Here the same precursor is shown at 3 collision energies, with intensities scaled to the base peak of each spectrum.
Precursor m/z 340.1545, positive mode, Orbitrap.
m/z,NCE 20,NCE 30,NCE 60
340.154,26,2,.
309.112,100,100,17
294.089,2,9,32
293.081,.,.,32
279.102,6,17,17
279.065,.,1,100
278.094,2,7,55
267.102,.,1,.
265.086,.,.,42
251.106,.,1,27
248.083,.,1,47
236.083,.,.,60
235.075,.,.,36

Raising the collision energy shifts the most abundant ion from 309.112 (C19H17O4+) to 279.065 (C17H11O4+).
ADDUCT: [M+H]+
FORMULA: C20H21NO4
SMILES: c12c(ccc(OC)c1OC)-c1c3c(cc4c1C(C2)N(C)CC4)OCO3
NAME: Crebanine
REPORTED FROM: Stephania venosa, Stephania bancroftii, Stephania cephalantha, Stephania abyssinica and 5 more
